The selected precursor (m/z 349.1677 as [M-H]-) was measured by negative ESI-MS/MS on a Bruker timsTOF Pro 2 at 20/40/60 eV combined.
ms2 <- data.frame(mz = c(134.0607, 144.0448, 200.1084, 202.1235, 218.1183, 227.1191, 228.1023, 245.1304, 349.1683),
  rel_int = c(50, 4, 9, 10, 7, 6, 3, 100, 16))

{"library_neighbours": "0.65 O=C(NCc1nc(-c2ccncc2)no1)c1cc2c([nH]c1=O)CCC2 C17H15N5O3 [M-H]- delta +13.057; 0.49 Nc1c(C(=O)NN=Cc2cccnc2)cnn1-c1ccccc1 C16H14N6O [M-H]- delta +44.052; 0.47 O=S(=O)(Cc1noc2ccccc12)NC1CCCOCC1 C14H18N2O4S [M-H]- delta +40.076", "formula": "C20H22N4O2", "rdbe": "12", "smiles": "Cc1ccccc1C(=O)NC(CC(C)C)c1nc(-c2ccncc2)no1"}
